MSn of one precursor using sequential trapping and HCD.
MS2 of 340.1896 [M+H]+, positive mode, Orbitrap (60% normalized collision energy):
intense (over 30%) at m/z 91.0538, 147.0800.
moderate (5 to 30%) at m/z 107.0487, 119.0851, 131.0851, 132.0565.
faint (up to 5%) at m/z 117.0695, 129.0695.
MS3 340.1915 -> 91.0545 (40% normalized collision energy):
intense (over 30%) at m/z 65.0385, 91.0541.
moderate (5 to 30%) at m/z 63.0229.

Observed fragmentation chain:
C21H26NO3+ -(C14H19NO3)-> C7H7+
{"formula": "C21H25NO3", "smiles": "CC(O)(CCc1ccccc1)C(=O)NC1CCCOc2ccccc21"}
